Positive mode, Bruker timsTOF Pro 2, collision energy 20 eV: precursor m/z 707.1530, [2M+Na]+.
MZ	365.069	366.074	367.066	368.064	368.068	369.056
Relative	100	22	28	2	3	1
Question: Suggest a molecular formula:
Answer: C15H19ClN2O3S
